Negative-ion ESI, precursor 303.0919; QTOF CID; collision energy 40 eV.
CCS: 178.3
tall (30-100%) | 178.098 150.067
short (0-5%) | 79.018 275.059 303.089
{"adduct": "[M-H]-", "candidate_formulas": "C10H21FO7S (-0.1 ppm), C14H16N4O2S (-0.7 ppm), C11H14F2N4O4 (+2.8 ppm), C7H19ClFN6O2P (+4.0 ppm); 51 CHNOPSFCl formulas within 10 ppm", "formula": "C14H16N4O2S", "groups": "urea; pyrrolidine; furan", "smiles": "O=C(Nc1nnc(-c2ccco2)s1)N1CCC2(CCC2)C1", "name": "N-[5-(furan-2-yl)-1,3,4-thiadiazol-2-yl]-6-azaspiro[3.4]octane-6-carboxamide"}
